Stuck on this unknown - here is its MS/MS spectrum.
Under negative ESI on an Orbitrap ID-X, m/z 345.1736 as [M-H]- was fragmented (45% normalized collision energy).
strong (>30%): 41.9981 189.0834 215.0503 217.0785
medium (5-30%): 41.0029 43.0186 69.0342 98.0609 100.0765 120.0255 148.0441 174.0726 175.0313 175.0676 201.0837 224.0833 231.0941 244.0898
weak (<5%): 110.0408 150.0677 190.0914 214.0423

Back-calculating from [M-H]-, 345.1736 + 1.0073 yields a neutral mass of 346.1809 Da.
5 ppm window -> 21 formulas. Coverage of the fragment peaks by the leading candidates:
C19H27N2O2P -0.4 ppm, 79%
C9H25F2N8O2P +0.8 ppm, 85%
C18H23FN4O2 +1.1 ppm, 92%
C10H27FN6O4S +3.0 ppm, 90%
Chosen: C18H23FN4O2. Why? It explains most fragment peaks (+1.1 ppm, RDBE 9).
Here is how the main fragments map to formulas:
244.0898 C13H11FN3O-, loss of C5H11NO
217.0785 C12H10FN2O-, loss of C6H12N2O
189.0834 C11H10FN2-, loss of C7H12N2O2
174.0726 C11H9FN-, loss of C7H13N3O2
100.0765 C5H10NO-, loss of C13H12FN3O
98.0609 C5H8NO-, loss of C13H14FN3O
69.0342 C4H5O-, loss of C14H17FN4O
41.9981 CNO-, loss of C17H22FN3O; cyanate
41.0029 C2HO-, loss of C16H21FN4O
Structure: CCCc1c(NC(=O)N2CCC(O)CC2)cnn1-c1cccc(F)c1 (C18H23FN4O2).
